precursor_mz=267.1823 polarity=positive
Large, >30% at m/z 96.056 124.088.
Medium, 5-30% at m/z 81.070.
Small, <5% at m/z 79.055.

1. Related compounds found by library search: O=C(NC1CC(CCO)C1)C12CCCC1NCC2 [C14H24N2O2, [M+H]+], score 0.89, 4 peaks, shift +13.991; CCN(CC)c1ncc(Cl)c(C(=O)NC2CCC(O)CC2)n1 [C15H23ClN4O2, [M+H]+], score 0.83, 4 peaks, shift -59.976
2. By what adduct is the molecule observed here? [M+H]+
3. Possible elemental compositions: C13H22N4O2 (+2.8 ppm), C11H27N2O3P (-3.4 ppm), C12H26O6 (+7.8 ppm); 7 CHNOPSFCl formulas within 10 ppm
4. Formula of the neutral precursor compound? C13H22N4O2
5. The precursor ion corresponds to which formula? C13H23N4O2+
6. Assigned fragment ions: 124.088 C6H10N3+, 96.056 C4H6N3+, 81.070 C6H9+
7. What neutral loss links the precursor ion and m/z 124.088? C7H13NO2
8. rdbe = 5
9. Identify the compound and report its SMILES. CCn1nc(C)c(CNC(=O)C(C)(O)C2CCC2)n1
10. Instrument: Bruker timsTOF Pro 2
11. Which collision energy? 40 eV
12. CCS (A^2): 163.4
